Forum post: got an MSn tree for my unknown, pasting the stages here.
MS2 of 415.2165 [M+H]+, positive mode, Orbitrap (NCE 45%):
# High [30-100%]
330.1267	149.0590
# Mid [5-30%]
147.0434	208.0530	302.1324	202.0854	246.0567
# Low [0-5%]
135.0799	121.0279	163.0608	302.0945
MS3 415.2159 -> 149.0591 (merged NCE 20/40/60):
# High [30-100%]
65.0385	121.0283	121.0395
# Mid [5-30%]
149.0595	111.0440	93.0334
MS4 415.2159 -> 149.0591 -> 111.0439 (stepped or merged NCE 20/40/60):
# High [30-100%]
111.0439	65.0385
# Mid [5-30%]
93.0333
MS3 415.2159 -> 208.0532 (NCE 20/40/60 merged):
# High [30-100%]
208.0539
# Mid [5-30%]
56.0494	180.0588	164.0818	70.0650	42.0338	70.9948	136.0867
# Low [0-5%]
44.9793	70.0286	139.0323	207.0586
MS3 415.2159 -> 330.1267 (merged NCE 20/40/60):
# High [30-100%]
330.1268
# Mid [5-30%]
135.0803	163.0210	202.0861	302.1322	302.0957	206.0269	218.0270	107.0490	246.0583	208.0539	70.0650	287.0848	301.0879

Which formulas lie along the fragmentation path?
C22H31N4O2S+ -(C13H22N4S)-> C9H9O2+ -(C3H2)-> C6H7O2+
C22H31N4O2S+ -(C13H21NO)-> C9H10N3OS+
C22H31N4O2S+ -(C5H11N)-> C17H20N3O2S+
1. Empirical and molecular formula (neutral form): C22H30N4O2S
2. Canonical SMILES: CCOc1ccc(C(=O)N2CCN(c3nc(CN4CCCCC4)cs3)CC2)cc1
3. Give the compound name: 1-(4-ETHOXYBENZOYL)-4-{4-[(PIPERIDIN-1-YL)METHYL]-1,3-THIAZOL-2-YL}PIPERAZINE
